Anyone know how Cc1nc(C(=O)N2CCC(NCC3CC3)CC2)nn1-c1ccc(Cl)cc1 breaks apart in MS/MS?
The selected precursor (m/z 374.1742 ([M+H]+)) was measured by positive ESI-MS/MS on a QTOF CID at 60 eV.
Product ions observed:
mass_to_charge: [238.039, 220.028, 179.002, 151.007, 139.007, 123.000, 111.000, 99.000]
int: [5, 100, 4, 89, 5, 2, 15, 19]
label: [null, "C10H7ClN3O+", null, null, null, null, "C6H4Cl+", null]
Collision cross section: 194.6
